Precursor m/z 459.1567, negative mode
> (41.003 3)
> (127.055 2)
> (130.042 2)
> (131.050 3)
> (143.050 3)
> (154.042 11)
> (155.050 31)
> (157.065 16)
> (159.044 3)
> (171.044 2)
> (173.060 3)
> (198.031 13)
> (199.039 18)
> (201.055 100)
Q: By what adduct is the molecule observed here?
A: [M-H]-
Q: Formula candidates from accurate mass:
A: C20H29ClF4O5 (0.0 ppm), C26H24N2O6 (+1.2 ppm), C14H27F2N6O7P (-1.6 ppm), C18H28N4O8S (+2.6 ppm), C15H23F2N10O3P (-4.5 ppm); 147 CHNOPSFCl formulas within 5 ppm
Q: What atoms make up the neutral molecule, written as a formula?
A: C26H24N2O6
Q: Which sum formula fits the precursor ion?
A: C26H23N2O6-
Q: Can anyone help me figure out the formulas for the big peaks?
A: 201.055 C12H9O3-, 199.039 C12H7O3-, 198.031 C12H6O3-, 173.060 C11H9O2-, 157.065 C11H9O-, 155.050 C11H7O-, 154.042 C11H6O-, 41.003 C2HO-
Q: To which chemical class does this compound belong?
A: Organic acids and derivatives / Carboxylic acids and derivatives
Q: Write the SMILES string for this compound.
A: CC(Oc1ccc2c3c(c(=O)oc2c1)CCC3)C(=O)NC(Cc1c[nH]c2ccccc12)C(=O)O
Q: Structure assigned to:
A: EiM07-17155
Q: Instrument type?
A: Orbitrap ID-X, MSn scans merged into one pseudo-MS2
Q: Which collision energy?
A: NCE 20/30/40/60 merged
